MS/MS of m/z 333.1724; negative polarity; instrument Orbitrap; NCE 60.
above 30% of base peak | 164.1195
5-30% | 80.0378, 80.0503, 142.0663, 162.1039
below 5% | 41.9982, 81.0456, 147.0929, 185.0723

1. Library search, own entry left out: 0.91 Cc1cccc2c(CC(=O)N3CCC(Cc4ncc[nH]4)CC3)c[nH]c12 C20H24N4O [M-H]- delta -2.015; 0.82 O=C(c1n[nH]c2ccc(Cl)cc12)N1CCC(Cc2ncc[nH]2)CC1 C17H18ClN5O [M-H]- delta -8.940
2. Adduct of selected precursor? [M-H]-
3. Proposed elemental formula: C20H22N4O
4. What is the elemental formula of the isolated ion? C20H21N4O-
5. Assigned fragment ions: 164.1195 C9H14N3-, 162.1039 C9H12N3-, 142.0663 C10H8N-, 80.0503 C5H6N-, 80.0378 C4H4N2-
6. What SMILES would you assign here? O=C(c1ccc(-c2ccccc2)[nH]1)N1CCC(Cc2ncc[nH]2)CC1
